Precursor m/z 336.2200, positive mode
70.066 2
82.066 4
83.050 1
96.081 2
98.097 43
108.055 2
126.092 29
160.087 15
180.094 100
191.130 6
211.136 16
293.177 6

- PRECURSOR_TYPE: [M+H]+
- Which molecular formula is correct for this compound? C17H26FN5O
- What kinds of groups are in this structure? amide, secondary amine, piperidine, pyrrolidine, pyrimidine
- SMILES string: N1(c2ccncn2)CC(F)CC1CN(C)C(=O)C1CCCNC1C
- Instrument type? Bruker timsTOF Pro 2
- Which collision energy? 40 eV
- CCS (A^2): 177.7
